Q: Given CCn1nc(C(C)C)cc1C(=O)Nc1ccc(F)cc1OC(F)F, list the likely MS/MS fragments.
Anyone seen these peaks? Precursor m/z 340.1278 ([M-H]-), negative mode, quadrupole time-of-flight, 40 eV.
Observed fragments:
#mass/charge	Int.	annotation
290.1319	33	C15H17FN3O2-
262.1002	4	C13H13FN3O2-
152.0150	100	C7H3FNO2-
136.0203	11	C7H3FNO-
109.0773	7	C6H9N2-
